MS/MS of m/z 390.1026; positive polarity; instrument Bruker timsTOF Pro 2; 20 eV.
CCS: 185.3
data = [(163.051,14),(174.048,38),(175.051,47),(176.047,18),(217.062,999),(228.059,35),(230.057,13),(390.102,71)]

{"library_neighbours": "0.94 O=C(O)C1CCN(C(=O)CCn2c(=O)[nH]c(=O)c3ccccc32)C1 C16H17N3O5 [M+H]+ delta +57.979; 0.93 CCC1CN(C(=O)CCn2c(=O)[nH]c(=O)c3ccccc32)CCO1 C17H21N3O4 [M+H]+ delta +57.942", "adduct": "[M+H]+", "candidate_formulas": "C19H17ClFN3O3 (+2.8 ppm), C27H16ClN (-4.6 ppm), C18H25Cl2NO2S (-7.7 ppm), C17H11N9O3 (-8.1 ppm); 150 CHNOPSFCl formulas within 10 ppm", "formula": "C19H17ClFN3O3", "groups": "amide; benzene ring; aryl fluoride; aryl chloride", "smiles": "CN(Cc1c(F)cccc1Cl)C(=O)CCn1[nH]c(=O)c2ccccc2c1=O"}
